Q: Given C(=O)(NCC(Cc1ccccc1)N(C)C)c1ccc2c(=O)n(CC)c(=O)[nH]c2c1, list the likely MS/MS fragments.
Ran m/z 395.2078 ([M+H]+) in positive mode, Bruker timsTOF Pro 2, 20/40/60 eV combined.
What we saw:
91.0550:91 105.0454:37 115.0551:136 117.0707:462 118.0297:87 133.0404:65 161.0355:97 161.0719:88 189.0669:181 217.0618:999 350.1507:646 395.2080:984
Collision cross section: 207.2
